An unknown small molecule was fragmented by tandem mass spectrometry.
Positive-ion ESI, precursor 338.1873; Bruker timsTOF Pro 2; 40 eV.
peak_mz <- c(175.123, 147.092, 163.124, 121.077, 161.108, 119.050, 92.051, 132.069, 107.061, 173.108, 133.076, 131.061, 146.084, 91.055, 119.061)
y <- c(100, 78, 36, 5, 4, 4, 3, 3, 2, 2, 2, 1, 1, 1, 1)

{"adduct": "[M+H]+", "neutral_mass": "337.1790", "precursor_ion": "C20H24N3O2+", "fragments": "175.123 C11H15N2+; 163.124 C10H15N2+; 161.108 C10H13N2+; 147.092 C9H11N2+; 121.077 C7H9N2+; 119.050 C8H7O+; 92.051 C6H6N+", "formula": "C20H23N3O2", "rdbe": "11", "groups": "amide, benzene ring, pyridine, piperidine", "smiles": "O=C(NCc1cccnc1N1CCCCC1)C1Cc2ccccc2O1"}
